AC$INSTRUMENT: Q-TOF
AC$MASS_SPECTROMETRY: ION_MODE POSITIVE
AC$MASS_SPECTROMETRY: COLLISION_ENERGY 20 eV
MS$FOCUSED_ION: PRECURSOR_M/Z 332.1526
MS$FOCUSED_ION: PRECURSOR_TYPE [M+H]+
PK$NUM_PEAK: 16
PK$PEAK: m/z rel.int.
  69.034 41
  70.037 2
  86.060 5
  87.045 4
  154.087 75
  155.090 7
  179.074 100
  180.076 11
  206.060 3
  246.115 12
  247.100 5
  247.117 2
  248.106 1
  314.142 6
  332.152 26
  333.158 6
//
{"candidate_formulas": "C16H18FN5O2 (+2.6 ppm), C16H26FNOS2 (+4.0 ppm), C9H23F2N7S2 (+8.7 ppm); 45 CHNOPSFCl formulas within 10 ppm", "formula": "C16H18FN5O2", "fragments": "314.142 C16H17FN5O+, 246.115 C12H13FN5+, 179.074 C8H8FN4+, 154.087 C8H12NO2+, 69.034 C4H5O+", "neutral_losses": "H2O (water) to 314.142", "smiles": "O=C(CCCNC(=O)C1CC1)Nc1nc(-c2ccccc2F)n[nH]1"}
